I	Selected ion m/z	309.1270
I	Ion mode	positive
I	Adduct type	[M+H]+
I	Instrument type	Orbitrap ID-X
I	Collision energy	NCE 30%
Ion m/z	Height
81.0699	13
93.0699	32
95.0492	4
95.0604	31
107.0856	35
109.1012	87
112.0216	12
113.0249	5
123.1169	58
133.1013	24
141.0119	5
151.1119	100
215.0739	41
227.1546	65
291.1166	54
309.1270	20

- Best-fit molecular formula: C15H20N2O3S
- Identify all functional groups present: ketone, aniline nitrogen, sulfonamide, pyridine
- Which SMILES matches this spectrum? CC1(C)C2CCC1(CS(=O)(=O)Nc1ccccn1)C(=O)C2
